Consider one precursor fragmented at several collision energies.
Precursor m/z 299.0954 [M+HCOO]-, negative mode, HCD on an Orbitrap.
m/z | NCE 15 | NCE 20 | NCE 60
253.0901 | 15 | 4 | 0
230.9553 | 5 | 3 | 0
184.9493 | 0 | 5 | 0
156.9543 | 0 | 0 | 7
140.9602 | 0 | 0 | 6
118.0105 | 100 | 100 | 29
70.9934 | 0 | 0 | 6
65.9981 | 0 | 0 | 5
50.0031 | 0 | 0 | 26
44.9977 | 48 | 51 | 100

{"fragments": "253.0901 C11H11F2N4O-, 118.0105 C4H2F2NO-, 50.0031 C3N-", "formula": "C11H12F2N4O", "smiles": "CCc1cc(NCc2cc(C(F)F)on2)ncn1"}
